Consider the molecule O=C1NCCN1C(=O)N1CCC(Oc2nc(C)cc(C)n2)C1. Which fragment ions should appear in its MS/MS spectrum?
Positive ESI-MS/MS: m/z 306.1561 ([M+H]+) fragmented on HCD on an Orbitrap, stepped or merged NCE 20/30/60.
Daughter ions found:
strong (>30%): 70.0649 125.0709 182.0926
medium (5-30%): 70.0284 82.0648 96.0442 131.0451 139.0867 220.1084 306.1564
weak (<5%): 68.0491
